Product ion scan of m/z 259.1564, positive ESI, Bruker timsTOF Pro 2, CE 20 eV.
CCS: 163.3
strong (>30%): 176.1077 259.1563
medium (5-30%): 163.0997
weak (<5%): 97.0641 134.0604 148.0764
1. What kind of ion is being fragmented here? [M+H]+
2. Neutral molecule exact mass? 258.1481
3. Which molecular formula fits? C14H18N4O
4. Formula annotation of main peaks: 176.1077 C11H14NO+
5. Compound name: 2,7-dimethyl-4-[(1-methyl-1H-1,2,3-triazol-5-yl)methyl]-3,4-dihydro-2H-1,4-benzoxazine
6. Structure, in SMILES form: Cc1ccc2c(c1)OC(C)CN2Cc1cnnn1C
